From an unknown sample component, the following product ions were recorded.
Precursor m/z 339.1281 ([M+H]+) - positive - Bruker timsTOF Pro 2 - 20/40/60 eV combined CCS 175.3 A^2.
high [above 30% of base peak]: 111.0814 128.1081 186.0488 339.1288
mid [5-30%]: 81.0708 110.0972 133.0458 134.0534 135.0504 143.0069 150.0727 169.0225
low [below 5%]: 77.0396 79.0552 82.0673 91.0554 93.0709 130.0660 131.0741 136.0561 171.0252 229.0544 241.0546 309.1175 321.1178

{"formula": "C17H20ClFN2O2", "smiles": "O=C(NC1CC1c1c(F)cccc1Cl)NC1CC12CCOCC2"}
